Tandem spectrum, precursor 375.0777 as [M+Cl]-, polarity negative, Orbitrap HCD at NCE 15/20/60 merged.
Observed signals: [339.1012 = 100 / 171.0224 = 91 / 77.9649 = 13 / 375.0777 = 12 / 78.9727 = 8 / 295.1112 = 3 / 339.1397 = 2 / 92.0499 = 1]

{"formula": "C15H20N2O5S", "groups": "lactone, amide, sulfonamide, benzene ring", "smiles": "CC1(C)CC(CCC(=O)Nc2ccc(S(N)(=O)=O)cc2)C(=O)O1", "name": "3-(5,5-dimethyl-2-oxooxolan-3-yl)-N-(4-sulfamoylphenyl)propanamide"}
